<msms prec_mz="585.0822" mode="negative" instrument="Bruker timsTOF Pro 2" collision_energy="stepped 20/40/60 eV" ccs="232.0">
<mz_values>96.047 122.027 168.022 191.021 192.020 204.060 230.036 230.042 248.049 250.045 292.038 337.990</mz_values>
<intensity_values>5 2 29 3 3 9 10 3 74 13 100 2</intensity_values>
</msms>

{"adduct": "[2M-H]-", "formula": "C14H12ClNO4", "smiles": "Cc1cc(Cl)ccc1C(=O)NCc1ccc(C(=O)O)o1", "name": "5-{[(4-chloro-2-methylphenyl)formamido]methyl}furan-2-carboxylic acid"}
